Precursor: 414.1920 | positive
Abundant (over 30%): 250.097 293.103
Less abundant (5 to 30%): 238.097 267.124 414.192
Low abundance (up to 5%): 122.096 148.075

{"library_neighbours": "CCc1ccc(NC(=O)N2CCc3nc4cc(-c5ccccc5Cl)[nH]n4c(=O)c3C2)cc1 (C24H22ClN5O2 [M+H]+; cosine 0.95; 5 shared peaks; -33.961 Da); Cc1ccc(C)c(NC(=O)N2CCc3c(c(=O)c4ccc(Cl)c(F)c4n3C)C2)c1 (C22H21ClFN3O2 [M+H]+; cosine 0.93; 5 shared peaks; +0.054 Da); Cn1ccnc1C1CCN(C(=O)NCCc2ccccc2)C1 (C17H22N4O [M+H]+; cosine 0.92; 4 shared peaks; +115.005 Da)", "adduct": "[M+H]+", "neutral_mass": "413.1852", "formula": "C24H23N5O2", "fragments": "293.103 C16H13N4O2+, 267.124 C15H15N4O+, 250.097 C15H12N3O+, 238.097 C14H12N3O+", "smiles": "CCc1cccc(NC(=O)N2CCc3nc4cc(-c5ccccc5)[nH]n4c(=O)c3C2)c1", "instrument": "Orbitrap ID-X", "collision_energy": "30% (normalized)"}
